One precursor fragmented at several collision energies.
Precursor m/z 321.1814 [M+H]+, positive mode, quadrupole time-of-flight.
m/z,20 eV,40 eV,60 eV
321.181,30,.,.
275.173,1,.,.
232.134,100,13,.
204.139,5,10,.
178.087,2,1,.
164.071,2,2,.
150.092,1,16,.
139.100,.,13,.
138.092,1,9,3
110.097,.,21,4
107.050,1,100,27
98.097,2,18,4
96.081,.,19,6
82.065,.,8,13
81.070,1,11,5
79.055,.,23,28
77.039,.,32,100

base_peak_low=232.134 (C14H18NO2+); base_peak_high=77.039 (C6H5+)
{"fragments": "232.134 C14H18NO2+, 204.139 C13H18NO+, 150.092 C9H12NO+, 139.100 C8H13NO+, 110.097 C7H12N+, 107.050 C7H7O+, 98.097 C6H12N+, 96.081 C6H10N+", "formula": "C17H24N2O4", "smiles": "CN(CC(=O)O)C1CCCN(C(=O)COc2ccccc2)CC1"}
